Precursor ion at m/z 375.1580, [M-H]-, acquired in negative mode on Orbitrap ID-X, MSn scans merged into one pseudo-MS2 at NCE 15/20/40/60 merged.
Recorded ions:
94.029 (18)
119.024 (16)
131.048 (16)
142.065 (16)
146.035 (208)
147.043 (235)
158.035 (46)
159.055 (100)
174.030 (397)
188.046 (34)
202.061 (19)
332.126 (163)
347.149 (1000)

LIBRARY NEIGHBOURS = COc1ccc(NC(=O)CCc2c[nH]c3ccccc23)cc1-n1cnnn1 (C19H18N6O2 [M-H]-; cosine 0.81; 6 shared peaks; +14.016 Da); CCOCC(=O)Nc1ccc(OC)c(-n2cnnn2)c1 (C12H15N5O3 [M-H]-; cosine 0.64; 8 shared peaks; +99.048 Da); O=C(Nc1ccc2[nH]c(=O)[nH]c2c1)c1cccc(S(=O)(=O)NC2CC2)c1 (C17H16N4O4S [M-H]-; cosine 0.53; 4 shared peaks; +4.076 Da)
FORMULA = C20H20N6O2
GROUPS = amide; methoxy; benzene ring; indole
SMILES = COc1ccc(NC(=O)CCCc2c[nH]c3ccccc23)cc1-n1cnnn1
